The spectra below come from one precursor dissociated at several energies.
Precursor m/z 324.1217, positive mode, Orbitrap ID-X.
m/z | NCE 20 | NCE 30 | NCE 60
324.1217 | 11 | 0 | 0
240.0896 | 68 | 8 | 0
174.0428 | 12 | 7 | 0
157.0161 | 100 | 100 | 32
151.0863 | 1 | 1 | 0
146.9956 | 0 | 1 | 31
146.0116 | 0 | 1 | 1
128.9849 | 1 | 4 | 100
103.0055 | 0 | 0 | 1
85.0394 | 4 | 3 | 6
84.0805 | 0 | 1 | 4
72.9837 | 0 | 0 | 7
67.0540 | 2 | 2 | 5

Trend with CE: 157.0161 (C6H6ClN2O+) dominant early, 128.9849 (C4H2ClN2O+) dominant late.
Question: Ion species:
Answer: [M+H]+
Question: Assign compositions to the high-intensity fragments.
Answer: 240.0896 C11H15ClN3O+, 174.0428 C6H9ClN3O+, 157.0161 C6H6ClN2O+, 128.9849 C4H2ClN2O+
Question: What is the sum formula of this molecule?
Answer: C14H18ClN5O2
Question: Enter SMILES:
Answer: C1CCC(NC(=O)c2c(Cl)cnn2CC)C1Oc1cn[nH]c1
